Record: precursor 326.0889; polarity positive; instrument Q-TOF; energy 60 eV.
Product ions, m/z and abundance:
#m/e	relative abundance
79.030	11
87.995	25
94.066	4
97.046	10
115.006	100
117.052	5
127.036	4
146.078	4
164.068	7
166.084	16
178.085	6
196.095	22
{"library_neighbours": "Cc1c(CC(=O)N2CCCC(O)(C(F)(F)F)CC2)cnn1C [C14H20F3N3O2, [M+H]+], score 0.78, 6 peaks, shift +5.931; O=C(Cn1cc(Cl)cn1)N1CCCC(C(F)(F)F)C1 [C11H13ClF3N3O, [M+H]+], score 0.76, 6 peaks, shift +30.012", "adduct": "[M+H]+", "formula": "C12H15ClF3N3O2", "fragments": "196.095 C8H13F3NO+, 166.084 C7H11F3N+, 115.006 C4H4ClN2+", "smiles": "O=C(Cn1cc(Cl)cn1)N1CCC(CO)(C(F)(F)F)CC1"}
